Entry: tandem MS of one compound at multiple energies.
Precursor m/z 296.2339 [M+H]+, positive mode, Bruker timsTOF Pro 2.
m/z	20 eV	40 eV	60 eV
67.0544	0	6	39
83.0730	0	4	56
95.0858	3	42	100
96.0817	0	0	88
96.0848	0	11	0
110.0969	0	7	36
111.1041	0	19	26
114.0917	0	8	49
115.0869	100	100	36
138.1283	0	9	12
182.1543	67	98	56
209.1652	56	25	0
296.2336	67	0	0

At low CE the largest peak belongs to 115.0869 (C5H11N2O+); by high CE, 95.0858 (C7H11+) is largest.
{"fragments": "209.1652 C12H21N2O+, 182.1543 C11H20NO+, 138.1283 C9H16N+, 115.0869 C5H11N2O+, 114.0917 C6H12NO+, 111.1041 C7H13N+, 110.0969 C7H12N+, 96.0817 C6H10N+", "formula": "C16H29N3O2", "smiles": "CN1CCC(NC(C)C2(N3CCOCC3)CCCC2)C1=O", "name": "1-methyl-3-({1-[1-(morpholin-4-yl)cyclopentyl]ethyl}amino)pyrrolidin-2-one"}
